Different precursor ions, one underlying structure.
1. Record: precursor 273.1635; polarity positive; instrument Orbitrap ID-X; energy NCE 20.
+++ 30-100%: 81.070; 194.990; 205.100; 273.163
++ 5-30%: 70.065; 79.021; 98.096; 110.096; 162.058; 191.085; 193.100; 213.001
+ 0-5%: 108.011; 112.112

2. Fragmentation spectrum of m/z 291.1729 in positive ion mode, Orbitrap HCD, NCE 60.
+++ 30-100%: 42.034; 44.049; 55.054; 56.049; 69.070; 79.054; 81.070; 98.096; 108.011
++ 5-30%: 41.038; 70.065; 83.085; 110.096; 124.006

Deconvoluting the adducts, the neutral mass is 290.1668 from 273.1635 as [M+H-H2O]+; 290.1656 from 291.1729 as [M+H]+.
1. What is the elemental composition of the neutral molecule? C13H26N2O3S
2. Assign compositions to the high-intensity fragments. from the [M+H]+ precursor, 108.011 C2H6NO2S+, 98.096 C6H12N+, 81.070 C6H9+, 79.054 C6H7+, 56.049 C3H6N+
3. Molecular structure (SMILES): CC1CCN(S(=O)(=O)N(C)CC2(O)CCCC2)CC1
